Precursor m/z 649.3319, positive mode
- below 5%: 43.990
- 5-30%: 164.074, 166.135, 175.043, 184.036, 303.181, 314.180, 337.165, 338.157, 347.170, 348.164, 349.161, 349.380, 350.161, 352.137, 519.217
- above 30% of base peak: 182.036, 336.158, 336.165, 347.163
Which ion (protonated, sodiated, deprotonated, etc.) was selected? [2M+Na]+. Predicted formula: C16H27NO3S. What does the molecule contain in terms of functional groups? amide; sulfone. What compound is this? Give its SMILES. O=C(NCC1CCCCS1(=O)=O)C1CC1C1CCCCC1. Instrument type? Bruker timsTOF Pro 2. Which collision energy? 40 eV. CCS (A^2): 247.7.
